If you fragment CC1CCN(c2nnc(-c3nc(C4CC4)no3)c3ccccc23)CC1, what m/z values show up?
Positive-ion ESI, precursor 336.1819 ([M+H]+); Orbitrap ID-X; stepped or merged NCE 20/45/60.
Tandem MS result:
336.1816:100[C19H22N5O+] 254.1292:4 226.1231:16 129.0693:2 129.0440:3[C8H5N2+] 115.0536:2 98.0961:26[C6H12N+] 69.0695:5[C5H9+] 56.0492:10[C3H6N+] 55.0539:3[C4H7+] 42.0337:3[C2H4N+]
